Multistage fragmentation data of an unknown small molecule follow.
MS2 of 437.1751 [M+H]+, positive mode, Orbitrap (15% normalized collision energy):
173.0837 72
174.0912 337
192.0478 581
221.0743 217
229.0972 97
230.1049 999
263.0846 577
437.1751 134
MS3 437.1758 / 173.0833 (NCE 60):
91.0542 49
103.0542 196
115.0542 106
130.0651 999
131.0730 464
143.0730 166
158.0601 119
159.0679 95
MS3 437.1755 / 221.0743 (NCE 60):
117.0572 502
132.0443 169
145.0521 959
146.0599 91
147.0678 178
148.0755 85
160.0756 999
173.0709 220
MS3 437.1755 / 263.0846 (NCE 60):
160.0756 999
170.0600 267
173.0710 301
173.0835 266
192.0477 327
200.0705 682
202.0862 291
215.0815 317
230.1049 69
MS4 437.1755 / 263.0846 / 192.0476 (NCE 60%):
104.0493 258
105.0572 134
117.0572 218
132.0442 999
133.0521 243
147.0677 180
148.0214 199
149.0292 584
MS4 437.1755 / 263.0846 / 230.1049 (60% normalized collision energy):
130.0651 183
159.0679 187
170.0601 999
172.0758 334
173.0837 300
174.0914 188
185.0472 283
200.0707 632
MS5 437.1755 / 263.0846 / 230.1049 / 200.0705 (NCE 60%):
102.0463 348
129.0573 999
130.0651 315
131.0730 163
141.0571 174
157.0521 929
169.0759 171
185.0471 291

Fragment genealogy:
C22H25N6O2S+, minus C11H14N5OS gives C11H11NO+
C22H25N6O2S+, minus C11H12N4O gives C11H13N2OS+
C22H25N6O2S+, minus C9H10N4 gives C13H15N2O2S+, minus HS gives C13H14N2O2+, minus CH4N gives C12H10NO2+
- What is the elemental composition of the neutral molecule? C22H24N6O2S
- Chemotaxonomic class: Azoles / Tetrazoles
- Please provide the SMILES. CCc1ccccc1-n1nnnc1SCC(=O)NCCc1c[nH]c2cc(OC)ccc12
